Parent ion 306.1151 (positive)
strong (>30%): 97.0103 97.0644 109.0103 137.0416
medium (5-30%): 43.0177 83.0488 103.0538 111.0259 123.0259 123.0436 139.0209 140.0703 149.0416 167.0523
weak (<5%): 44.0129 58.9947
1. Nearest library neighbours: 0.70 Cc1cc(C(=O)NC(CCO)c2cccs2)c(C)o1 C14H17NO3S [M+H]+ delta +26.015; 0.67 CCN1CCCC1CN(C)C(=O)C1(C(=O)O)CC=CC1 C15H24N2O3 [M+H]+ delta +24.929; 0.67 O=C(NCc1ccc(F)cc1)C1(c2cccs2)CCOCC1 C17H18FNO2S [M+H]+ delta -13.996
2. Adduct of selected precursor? [M+H]+
3. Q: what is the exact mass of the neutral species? 305.1086
4. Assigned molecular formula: C16H19NO3S
5. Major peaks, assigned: 137.0416 C8H9S+, 123.0436 C7H7O2+, 123.0259 C7H7S+, 111.0259 C6H7S+, 109.0103 C6H5S+, 97.0644 C6H9O+, 97.0103 C5H5S+, 83.0488 C5H7O+
6. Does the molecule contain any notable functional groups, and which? amide, furan, thiophene
7. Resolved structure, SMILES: Cc1cc(C(=O)NC2(c3cccs3)CCOCC2)c(C)o1
8. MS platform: Orbitrap ID-X
9. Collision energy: NCE 60%
